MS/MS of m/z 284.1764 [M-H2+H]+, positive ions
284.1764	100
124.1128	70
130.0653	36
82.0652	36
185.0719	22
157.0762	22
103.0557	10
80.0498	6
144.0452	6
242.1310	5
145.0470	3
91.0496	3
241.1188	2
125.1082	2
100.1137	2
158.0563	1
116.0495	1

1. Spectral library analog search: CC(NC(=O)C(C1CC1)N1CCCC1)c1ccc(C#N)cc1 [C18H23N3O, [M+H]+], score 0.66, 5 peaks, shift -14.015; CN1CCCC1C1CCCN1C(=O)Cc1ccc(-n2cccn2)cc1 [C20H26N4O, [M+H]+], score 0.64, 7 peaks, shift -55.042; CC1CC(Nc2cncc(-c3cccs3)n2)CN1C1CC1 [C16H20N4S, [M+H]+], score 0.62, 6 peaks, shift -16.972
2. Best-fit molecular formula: C17H23N3O
3. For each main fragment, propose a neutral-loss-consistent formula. 130.0653 C9H8N+, 124.1128 C8H14N+, 82.0652 C5H8N+
4. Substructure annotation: amide; tertiary amine; nitrile; benzene ring; pyrrolidine
5. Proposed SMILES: c1ccc(C(=O)NC2CN(C(C)C)CC2C)cc1CC#N
6. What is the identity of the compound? 3-(cyanomethyl)-N-[4-methyl-1-(propan-2-yl)pyrrolidin-3-yl]benzamide
7. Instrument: Bruker timsTOF Pro 2
8. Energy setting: stepped 20/40/60 eV
9. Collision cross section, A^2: 173.8
